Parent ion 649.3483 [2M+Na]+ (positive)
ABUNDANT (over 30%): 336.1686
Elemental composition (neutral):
C18H23N3O2
Formula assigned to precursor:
C36H46N6NaO4+
Instrument:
Bruker timsTOF Pro 2
Which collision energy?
stepped 20/40/60 eV
Collision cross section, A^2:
254.8
